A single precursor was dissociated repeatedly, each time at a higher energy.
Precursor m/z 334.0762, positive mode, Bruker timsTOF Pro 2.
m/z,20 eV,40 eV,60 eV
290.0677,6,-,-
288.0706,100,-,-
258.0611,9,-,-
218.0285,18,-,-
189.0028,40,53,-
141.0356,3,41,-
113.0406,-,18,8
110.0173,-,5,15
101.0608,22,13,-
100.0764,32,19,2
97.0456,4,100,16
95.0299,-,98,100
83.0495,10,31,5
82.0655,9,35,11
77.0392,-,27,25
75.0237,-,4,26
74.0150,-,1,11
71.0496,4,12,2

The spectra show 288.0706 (C12H15FNO4S+) as the strongest signal at low energy, with 95.0299 (C6H4F+) taking its place at high energy.
adduct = [M+H]+
fragments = 288.0706 C12H15FNO4S+; 218.0285 C8H9FNO3S+; 189.0028 C7H6FO3S+; 113.0406 C6H6FO+; 110.0173 C6H3FO+; 101.0608 C5H9O2+; 100.0764 C5H10NO+; 97.0456 C6H6F+
formula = C13H16FNO6S
smiles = COc1ccc(F)cc1S(=O)(=O)NC(C(=O)O)C1CCOC1
name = 2-(5-fluoro-2-methoxybenzenesulfonamido)-2-(oxolan-3-yl)acetic acid
